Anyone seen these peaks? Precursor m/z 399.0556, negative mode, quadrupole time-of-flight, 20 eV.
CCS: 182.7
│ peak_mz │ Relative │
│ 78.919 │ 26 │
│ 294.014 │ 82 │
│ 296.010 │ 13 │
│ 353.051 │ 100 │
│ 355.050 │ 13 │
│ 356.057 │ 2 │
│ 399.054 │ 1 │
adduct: [M+HCOO]-
neutral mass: 354.0579
diagnostic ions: 78.919 = bromide
formula: C15H19BrN2O3
rdbe: 7
smiles: NC(=O)CC1(O)CCCN(C(=O)Cc2ccccc2Br)C1
name: 2-{1-[2-(2-bromophenyl)acetyl]-3-hydroxypiperidin-3-yl}acetamide
